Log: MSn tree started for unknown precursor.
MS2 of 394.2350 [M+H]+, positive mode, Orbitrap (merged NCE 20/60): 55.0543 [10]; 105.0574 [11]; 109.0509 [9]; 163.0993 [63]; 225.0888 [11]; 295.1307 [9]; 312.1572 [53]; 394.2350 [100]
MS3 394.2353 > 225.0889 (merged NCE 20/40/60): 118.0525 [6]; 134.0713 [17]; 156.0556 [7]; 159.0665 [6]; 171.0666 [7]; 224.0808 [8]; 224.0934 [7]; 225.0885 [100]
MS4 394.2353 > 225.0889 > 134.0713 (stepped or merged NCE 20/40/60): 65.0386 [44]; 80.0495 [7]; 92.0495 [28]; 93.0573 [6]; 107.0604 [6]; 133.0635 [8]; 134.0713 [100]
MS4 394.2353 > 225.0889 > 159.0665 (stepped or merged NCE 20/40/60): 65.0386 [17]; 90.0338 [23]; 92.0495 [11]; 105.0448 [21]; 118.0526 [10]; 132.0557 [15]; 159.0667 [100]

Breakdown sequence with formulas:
C21H28N7O+ -(C10H19NO)-> C11H9N6+ -(C3H2N2)-> C8H7N4+
formula	C21H27N7O
class	Oxazinanes / Morpholines
smiles	C1CCCCC1Nc1nc(Nc2ccc(N3CCOCC3)cc2)nc2nc[nH]c12
name	Reversine
